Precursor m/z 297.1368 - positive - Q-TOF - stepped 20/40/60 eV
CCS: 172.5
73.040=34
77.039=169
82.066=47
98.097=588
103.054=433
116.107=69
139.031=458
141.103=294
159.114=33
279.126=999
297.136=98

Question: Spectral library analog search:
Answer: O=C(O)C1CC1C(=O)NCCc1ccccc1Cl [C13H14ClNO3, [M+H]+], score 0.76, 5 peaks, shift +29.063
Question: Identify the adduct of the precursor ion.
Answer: [M+H]+
Question: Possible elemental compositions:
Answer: C15H21ClN2O2 (+1.2 ppm), C12H22ClFN2O3 (-2.6 ppm), C10H22Cl2N6 (+4.1 ppm), C13H26ClO3P (-4.3 ppm); 29 CHNOPSFCl formulas within 10 ppm
Question: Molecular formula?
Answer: C15H21ClN2O2
Question: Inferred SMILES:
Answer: CC(NC(=O)N1CCC(C)(O)CC1)c1cccc(Cl)c1
